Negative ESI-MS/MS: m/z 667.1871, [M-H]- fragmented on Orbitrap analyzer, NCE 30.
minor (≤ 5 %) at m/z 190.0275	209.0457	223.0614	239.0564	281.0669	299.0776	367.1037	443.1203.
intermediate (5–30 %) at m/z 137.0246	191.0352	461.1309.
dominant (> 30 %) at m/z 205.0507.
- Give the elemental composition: C30H36O17
- Can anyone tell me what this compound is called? Tenuifoliside B
- Which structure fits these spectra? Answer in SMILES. OC1C(CO)OC(CO)(OC2OC(COC(=O)c3ccc(O)cc3)C(O)C(O)C2O)C1OC(=O)C=Cc1cc(OC)c(O)c(OC)c1
- Most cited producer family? Polygalaceae
